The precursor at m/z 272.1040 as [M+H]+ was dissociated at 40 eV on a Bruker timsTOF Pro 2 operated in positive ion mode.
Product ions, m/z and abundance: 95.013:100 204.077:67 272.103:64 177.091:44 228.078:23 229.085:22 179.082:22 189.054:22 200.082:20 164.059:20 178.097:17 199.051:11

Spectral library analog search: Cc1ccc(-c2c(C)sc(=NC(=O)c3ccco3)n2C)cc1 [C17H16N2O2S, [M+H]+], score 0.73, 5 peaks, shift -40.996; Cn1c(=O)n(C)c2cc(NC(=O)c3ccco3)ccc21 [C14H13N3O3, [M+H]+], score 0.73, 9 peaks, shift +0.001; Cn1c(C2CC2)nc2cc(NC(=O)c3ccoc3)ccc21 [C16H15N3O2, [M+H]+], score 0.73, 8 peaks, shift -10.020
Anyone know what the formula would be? C14H13N3O3
Q: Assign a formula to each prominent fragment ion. 228.078 C12H10N3O2+, 204.077 C10H10N3O2+, 200.082 C11H10N3O+, 199.051 C11H7N2O2+, 95.013 C5H3O2+
Propose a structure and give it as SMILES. CN(C)c1nc2cc(NC(=O)c3ccoc3)ccc2o1
Compound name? N-[2-(dimethylamino)-1,3-benzoxazol-5-yl]furan-3-carboxamide
